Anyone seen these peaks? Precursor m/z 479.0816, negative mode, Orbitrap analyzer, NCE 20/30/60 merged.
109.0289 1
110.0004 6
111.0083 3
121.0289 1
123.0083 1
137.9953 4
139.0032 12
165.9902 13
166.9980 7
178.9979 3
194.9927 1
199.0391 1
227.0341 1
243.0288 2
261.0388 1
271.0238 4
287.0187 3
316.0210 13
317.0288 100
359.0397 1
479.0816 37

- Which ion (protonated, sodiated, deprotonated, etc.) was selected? [M-H]-
- what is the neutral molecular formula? C21H20O13
- What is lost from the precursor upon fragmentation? C6H10O5 (an anhydrohexose) to 317.0288
- Degree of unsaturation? 12
- So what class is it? Phenylpropanoids and polyketides > Flavonoids > Flavonoid glycosides
- What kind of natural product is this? Shikimates and Phenylpropanoids / Flavonoids
- Putative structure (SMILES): c1cc(-c2oc3cc(OC4OC(CO)C(O)C(O)C4O)c(O)c(O)c3c(=O)c2O)cc(O)c1O
- So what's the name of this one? Quercetagitrin
- Biological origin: Tagetes erecta, Achillea biebersteinii, Tagetes patula and 6 more
